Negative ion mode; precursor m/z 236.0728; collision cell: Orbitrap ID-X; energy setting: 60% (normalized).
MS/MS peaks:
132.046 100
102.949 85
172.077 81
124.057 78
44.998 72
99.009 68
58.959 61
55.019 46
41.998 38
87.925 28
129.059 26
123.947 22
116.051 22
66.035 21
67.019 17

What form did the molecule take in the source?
[M-H]-
What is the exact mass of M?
237.0801
State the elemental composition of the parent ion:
C12H11FNO3-
What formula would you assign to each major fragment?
172.077 C11H10NO-; 132.046 C8H6NO-; 124.057 C7H7FN-
Formula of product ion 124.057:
C7H7FN-
Q: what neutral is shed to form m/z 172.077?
CHFO2
Do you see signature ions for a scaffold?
41.998 = cyanate
Which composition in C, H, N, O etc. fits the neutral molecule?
C12H12FNO3
Anyone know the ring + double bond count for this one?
7
Present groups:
carboxylic acid, lactam, benzene ring, aryl fluoride
Molecular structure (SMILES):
c1(F)cc(C)ccc1N1CC(C(=O)O)CC1=O
